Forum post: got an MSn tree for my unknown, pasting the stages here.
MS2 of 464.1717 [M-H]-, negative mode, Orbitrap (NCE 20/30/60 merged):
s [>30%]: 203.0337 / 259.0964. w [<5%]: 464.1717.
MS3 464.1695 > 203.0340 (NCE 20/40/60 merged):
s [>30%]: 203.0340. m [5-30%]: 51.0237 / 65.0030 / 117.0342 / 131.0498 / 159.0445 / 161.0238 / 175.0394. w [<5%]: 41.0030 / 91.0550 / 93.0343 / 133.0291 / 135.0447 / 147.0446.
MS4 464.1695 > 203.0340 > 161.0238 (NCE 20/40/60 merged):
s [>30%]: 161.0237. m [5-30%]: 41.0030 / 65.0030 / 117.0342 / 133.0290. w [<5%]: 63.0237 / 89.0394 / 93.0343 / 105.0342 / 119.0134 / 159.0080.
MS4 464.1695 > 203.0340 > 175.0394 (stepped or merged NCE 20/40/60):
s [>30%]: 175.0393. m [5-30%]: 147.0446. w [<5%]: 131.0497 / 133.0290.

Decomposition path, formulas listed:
C26H26NO7- -(C15H19NO3)-> C11H7O4- -(C2H2O)-> C9H5O3-
C26H26NO7- -(C15H19NO3)-> C11H7O4- -(CO)-> C10H7O3-
{"formula": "C26H27NO7", "smiles": "C1CC(C)(C)Oc2cc(OCC(=O)NC(Cc3ccccc3)C(=O)O)c3c(C)cc(=O)oc3c21"}
